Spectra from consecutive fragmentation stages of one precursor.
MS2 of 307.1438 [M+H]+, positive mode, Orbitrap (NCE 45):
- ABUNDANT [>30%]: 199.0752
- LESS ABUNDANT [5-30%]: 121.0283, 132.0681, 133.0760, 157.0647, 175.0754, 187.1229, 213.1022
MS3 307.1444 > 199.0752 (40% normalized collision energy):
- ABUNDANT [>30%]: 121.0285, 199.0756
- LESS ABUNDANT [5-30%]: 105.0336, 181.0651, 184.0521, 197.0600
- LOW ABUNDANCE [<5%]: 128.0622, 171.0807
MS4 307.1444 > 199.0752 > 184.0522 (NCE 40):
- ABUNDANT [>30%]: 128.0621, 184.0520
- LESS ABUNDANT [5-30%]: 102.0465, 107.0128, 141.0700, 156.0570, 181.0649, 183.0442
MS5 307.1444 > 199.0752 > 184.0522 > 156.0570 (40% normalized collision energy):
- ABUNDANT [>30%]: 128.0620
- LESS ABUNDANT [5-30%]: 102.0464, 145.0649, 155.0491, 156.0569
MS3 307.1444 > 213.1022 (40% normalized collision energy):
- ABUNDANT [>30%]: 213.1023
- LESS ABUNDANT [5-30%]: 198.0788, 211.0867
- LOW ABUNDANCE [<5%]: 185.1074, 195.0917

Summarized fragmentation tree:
C19H19N2O2+ -(C6H8N2)-> C13H11O2+ -(CH3)-> C12H8O2+ -(CO)-> C11H8O+
C19H19N2O2+ -(C6H6O)-> C13H13N2O+
- Neutral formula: C19H18N2O2
- Report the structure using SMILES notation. Nc1ccccc1NC1=C2C(=O)c3ccccc3OC2CCC1
